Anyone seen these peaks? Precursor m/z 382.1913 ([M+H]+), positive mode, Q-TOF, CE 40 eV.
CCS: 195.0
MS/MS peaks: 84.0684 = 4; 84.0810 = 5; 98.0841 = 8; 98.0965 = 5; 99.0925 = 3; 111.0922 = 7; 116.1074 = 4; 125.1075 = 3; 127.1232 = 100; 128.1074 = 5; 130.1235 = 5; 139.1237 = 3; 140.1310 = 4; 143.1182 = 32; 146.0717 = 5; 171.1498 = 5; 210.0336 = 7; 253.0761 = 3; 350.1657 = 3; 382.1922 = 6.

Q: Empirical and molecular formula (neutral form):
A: C17H27N5O3S
Q: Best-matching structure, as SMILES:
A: c1(C)nn(C)c2ncc(S(=O)(=O)N3CCN(CCOC)C(CC)C3)cc12
Q: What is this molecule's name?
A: 4-({1,3-dimethyl-1H-pyrazolo[3,4-b]pyridin-5-yl}sulfonyl)-2-ethyl-1-(2-methoxyethyl)piperazine
